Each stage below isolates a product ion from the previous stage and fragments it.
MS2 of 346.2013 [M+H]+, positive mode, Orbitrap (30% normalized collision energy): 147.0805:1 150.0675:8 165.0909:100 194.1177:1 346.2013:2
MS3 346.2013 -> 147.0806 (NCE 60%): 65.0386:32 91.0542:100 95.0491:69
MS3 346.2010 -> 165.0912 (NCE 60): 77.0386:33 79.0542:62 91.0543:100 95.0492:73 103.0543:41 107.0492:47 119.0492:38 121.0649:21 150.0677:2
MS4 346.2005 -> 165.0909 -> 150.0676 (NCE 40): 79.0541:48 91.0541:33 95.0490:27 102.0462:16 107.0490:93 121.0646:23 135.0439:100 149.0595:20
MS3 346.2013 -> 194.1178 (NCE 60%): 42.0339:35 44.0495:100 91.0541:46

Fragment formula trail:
C20H28NO4+ -(C10H17NO3)-> C10H11O+
C20H28NO4+ -(C10H15NO2)-> C10H13O2+ -(CH3)-> C9H10O2+
C20H28NO4+ -(C9H12O2)-> C11H16NO2+
Formula	C20H27NO4
Name	Bevantolol
Smiles	COc1ccc(CCNCC(O)COc2cccc(C)c2)cc1OC
